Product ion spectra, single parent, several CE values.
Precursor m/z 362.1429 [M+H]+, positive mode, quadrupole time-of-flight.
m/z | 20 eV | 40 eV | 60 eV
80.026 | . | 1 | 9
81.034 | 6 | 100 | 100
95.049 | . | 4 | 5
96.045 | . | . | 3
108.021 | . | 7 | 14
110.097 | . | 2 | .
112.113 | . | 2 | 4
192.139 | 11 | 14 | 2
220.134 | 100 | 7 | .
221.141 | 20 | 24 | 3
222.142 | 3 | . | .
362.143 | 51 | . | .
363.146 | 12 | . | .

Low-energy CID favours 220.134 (C13H18NO2+), whereas high-energy CID favours 81.034 (C5H5O+).
- Peak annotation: 221.141 C13H19NO2+, 220.134 C13H18NO2+, 192.139 C12H18NO+, 108.021 C6H4O2+, 81.034 C5H5O+
- Molecular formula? C19H23NO4S
- What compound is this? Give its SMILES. O=C(c1ccc(CS(=O)(=O)c2ccccc2)o1)N1CCCCCCC1
